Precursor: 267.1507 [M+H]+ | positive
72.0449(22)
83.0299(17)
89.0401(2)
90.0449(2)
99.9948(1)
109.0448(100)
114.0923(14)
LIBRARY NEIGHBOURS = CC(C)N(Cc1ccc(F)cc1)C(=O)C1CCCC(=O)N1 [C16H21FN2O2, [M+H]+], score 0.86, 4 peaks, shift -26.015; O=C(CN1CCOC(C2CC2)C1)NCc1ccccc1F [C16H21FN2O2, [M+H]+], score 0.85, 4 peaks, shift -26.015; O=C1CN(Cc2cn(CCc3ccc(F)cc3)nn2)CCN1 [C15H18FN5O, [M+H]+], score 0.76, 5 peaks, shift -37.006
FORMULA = C14H19FN2O2
DIAGNOSTIC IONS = 109.0448 = fluorobenzyl
RDBE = 6
SMILES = CN(C)C(=O)CCCC(=O)NCc1ccc(F)cc1
INSTRUMENT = Bruker timsTOF Pro 2
COLLISION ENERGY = 60 eV
CCS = 165.1
